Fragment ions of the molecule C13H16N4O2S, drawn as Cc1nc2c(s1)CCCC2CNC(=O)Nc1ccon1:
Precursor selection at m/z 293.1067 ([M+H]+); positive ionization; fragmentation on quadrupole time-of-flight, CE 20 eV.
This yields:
111.019 <2> (C4H3N2O2+); 166.069 <12> (C9H12NS+); 183.096 <100> (C9H15N2S+); 185.092 <5>; 209.075 <33> (C10H13N2OS+); 211.073 <2>; 293.107 <25> (C13H17N4O2S+)
Ion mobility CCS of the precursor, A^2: 164.4
